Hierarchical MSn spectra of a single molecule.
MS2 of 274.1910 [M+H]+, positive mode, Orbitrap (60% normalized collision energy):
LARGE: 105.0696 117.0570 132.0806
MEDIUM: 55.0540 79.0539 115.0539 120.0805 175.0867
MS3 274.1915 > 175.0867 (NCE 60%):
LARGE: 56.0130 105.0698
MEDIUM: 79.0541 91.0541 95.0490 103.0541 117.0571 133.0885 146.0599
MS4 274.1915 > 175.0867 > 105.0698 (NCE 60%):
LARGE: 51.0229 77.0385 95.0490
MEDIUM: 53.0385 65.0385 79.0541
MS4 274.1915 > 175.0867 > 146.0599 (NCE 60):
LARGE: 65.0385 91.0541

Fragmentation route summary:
C16H24N3O+ -(C6H13N)-> C10H11N2O+ -(C2H2N2O)-> C8H9+
C16H24N3O+ -(C6H13N)-> C10H11N2O+ -(CH3N)-> C9H8NO+
formula: C16H23N3O
smiles: O=C(NCc1ccc2c(c1)CNC2)NC1CCCCC1
